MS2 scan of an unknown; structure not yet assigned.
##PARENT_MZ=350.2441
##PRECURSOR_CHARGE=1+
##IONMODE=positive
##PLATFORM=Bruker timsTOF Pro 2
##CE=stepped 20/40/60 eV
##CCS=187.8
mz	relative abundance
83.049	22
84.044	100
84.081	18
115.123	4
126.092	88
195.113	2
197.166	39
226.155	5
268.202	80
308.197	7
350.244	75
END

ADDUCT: [M+H]+
NEUTRAL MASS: 349.2365
PRECURSOR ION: C19H32N3O3+
FRAGMENTS: 268.202 C14H26N3O2+, 197.166 C11H21N2O+, 126.092 C7H12NO+, 84.044 C4H6NO+, 83.049 C5H7O+
DIAGNOSTIC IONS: 84.081 = tetrahydropyridinium (piperidine type)
FORMULA: C19H31N3O3
RDBE: 6
GROUPS: amide, lactam, piperidine
SMILES: N1(C(C)C)C(=O)CCC1C(=O)N1CCCC(N(C)C(=O)C2CC2C)C1
